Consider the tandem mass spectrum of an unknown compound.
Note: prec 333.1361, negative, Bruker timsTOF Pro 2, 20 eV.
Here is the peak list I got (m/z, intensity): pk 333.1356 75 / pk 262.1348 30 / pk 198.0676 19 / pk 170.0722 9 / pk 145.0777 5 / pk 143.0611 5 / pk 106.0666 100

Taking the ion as [M-H]-, the neutral mass is 333.1361 + 1.0073 = 334.1434 Da.
Candidates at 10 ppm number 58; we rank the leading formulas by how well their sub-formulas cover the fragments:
C19H18N4O2 +1.2 ppm, 100%
C16H19FN4O3 -2.2 ppm, 100%
C9H16F2N10O2 +2.4 ppm, 100%
C17H23N2O3P -3.7 ppm, 100%
C18H23ClN2O2 -4.3 ppm, 100%
Tie-break: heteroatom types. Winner C19H18N4O2 (+1.2 ppm, RDBE 13); runner-up C16H19FN4O3 needs more element kinds.
Formulas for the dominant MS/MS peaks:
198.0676 C11H8N3O-, loss of C8H9NO
170.0722 C10H8N3-, loss of C9H9NO2
145.0777 C9H9N2-, loss of C10H8N2O2
143.0611 C9H7N2-, loss of C10H10N2O2
106.0666 C7H8N-, loss of C12H9N3O2
Annotation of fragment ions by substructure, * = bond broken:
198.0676 *C(=O)NCc1cccc(-n2cccn2)c1
170.0722 *NCc1cccc(-n2cccn2)c1
145.0777 *c1cccc(-n2cccn2)c1
143.0611 *c1cccc(-n2cccn2)c1
Match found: C19H18N4O2 / Cc1cccc(NC(=O)C(=O)NCc2cccc(-n3cccn3)c2)c1
